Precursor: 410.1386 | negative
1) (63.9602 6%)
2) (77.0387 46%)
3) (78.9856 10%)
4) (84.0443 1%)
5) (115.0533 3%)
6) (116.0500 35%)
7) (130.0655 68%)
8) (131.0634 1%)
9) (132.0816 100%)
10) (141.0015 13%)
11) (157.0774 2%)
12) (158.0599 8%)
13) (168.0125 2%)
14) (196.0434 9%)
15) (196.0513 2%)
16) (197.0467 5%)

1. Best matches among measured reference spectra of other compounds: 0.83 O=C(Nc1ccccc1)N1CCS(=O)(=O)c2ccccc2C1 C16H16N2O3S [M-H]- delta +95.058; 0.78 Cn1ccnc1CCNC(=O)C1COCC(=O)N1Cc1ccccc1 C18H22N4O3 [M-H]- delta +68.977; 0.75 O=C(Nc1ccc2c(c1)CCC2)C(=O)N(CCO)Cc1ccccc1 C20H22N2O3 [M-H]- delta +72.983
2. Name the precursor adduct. [M+HCOO]-
3. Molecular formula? C17H23N3O4S
4. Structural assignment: CC(CN1CCCC1=O)NC(=O)N1CCS(=O)(=O)c2ccccc2C1
5. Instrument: Bruker timsTOF Pro 2
6. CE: 60 eV
7. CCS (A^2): 189.7
